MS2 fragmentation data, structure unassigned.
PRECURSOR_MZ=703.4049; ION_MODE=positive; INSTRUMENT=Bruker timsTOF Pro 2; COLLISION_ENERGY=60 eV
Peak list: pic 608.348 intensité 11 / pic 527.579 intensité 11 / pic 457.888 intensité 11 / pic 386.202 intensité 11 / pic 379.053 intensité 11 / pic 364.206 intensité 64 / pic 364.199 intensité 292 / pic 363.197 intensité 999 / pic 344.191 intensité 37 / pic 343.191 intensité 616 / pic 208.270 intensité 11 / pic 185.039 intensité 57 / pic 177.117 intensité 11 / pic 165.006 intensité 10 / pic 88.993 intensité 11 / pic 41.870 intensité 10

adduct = [2M+Na]+
formula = C17H26F2N4O
smiles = Cc1cnn(C2CCCN(C(=O)NCC3CCC(F)(F)CC3)C2)c1
